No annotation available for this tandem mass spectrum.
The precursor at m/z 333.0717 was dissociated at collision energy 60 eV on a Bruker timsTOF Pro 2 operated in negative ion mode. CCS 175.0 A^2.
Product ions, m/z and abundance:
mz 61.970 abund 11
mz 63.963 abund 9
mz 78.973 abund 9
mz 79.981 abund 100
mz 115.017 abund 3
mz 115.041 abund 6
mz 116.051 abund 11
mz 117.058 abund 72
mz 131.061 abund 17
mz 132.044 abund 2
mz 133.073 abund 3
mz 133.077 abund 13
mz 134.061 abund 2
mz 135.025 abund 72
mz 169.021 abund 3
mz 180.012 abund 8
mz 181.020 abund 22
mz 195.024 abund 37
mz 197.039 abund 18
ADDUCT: [M-H]-
FORMULA: C16H15FN2O3S
RDBE: 10
SMILES: NS(=O)(=O)c1ccc2c(c1)N(C(=O)Cc1ccccc1F)CC2
